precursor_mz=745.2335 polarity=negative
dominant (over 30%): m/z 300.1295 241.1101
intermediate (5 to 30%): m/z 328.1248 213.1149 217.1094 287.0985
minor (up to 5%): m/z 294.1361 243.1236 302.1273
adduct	[2M-H]-
formula	C17H19N5O3S
precursor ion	C34H37N10O6S2-
fragments	328.1248 C16H18N5OS-; 300.1295 C15H18N5S-; 217.1094 C11H13N4O-; 213.1149 C12H13N4-
smiles	Cc1cc(C(=O)NCCc2nc(C(=O)O)cs2)c2cnn(C(C)C)c2n1
instrument	Bruker timsTOF Pro 2
collision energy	60 eV
ccs	269.0
